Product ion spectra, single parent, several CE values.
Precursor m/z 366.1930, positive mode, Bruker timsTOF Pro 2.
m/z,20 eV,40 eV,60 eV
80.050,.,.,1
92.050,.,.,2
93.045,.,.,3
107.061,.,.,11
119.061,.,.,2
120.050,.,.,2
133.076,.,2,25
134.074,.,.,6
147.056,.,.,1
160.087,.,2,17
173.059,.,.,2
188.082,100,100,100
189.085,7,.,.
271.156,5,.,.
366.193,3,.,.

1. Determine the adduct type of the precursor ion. [M+H]+
2. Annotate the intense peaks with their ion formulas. 188.082 C10H10N3O+; 160.087 C9H10N3+; 133.076 C8H9N2+
3. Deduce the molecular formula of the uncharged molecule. C20H23N5O2
4. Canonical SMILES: Cc1cc(C)n2nc(C)c(C(=O)N3CCC(Oc4ccccn4)CC3)c2n1
